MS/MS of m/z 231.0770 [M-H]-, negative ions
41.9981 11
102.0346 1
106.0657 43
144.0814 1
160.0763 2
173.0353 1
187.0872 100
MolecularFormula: C12H12N2O3
Formula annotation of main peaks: 187.0872 C11H11N2O-, 106.0657 C7H8N-, 41.9981 CNO-
Which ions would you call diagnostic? 41.9981 = cyanate
Structure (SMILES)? Cc1cccc(N2N=C(C(=O)O)CCC2=O)c1
MS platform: Orbitrap ID-X
Collision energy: stepped or merged NCE 15/20/60
